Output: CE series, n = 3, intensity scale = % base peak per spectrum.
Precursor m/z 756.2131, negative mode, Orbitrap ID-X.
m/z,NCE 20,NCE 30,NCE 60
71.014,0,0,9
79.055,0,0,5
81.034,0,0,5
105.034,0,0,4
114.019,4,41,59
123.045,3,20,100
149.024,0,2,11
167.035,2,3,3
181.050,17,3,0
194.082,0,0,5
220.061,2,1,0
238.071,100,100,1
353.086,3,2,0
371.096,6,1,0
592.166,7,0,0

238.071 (C11H12NO5-) rules the low-energy spectrum, and 123.045 (C7H7O2-) rules the high-energy one.
ADDUCT: [M-H]-
FRAGMENTS: 238.071 C11H12NO5-; 181.050 C9H9O4-; 149.024 C8H5O3-; 123.045 C7H7O2-; 114.019 C4H4NO3-
FORMULA: C36H39NO17
NAME: Amidepsine I
SMILES: COc1cc(C)c(C(=O)Oc2cc(C)c(C(=O)Oc3cc(C)c(C(=O)NC(C)C(=O)O)c(O)c3)c(OC3OC(CO)C(O)C(O)C3OC(C)=O)c2)c(O)c1
